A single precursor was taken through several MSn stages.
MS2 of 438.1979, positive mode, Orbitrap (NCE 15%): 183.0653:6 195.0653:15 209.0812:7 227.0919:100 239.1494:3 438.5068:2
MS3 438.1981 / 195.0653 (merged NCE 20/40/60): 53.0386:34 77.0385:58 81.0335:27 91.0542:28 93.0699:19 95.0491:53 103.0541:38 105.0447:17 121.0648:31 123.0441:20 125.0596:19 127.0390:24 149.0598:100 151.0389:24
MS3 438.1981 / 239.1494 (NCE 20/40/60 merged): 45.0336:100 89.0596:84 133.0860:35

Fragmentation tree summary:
C18H32NO11+, minus C8H21NO7 gives C10H11O4+
ADDUCT: [M+NH4]+
FORMULA: C18H28O11
CLASS: Organooxygen compounds / Carbohydrates and carbohydrate conjugates
SMILES: COC(=O)C1=COC(OC2OC(CO)C(O)C(O)C2O)C2C(C)OC(OC)CC12
